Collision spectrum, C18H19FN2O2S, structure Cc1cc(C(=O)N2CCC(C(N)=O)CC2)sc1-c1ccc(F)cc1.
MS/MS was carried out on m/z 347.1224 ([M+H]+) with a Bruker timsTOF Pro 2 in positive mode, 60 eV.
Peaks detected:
strong, above 30% of base peak: 147.0609
medium, 5-30%: 127.0546 146.0534 219.0283
weak, below 5%: 145.0455 171.0272 191.0330
